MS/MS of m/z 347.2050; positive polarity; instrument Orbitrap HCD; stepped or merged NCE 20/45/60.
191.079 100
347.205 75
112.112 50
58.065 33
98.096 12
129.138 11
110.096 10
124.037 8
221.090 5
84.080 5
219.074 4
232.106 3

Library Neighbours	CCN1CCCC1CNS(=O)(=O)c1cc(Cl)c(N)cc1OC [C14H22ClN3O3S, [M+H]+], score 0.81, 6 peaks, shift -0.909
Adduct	[M+H]+
Candidate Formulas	C10H27FN6O6 (+0.3 ppm), C16H25F3N4O (-0.9 ppm), C15H29F3O5 (+2.9 ppm), C11H23FN10O2 (-3.5 ppm), C17H30O7 (-4.1 ppm); 15 CHNOPSFCl formulas within 5 ppm
Formula	C16H25F3N4O
Fragments	221.090 C9H12F3N2O+; 191.079 C8H10F3N2+; 129.138 C7H17N2+; 112.112 C7H14N+; 110.096 C7H12N+; 98.096 C6H12N+; 84.080 C5H10N+; 58.065 C3H8N+
Diagnostic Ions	84.080 = tetrahydropyridinium (piperidine type)
Smiles	Cc1nn(CC(F)(F)F)c(C)c1CC(=O)NCC1CCCN(C)C1
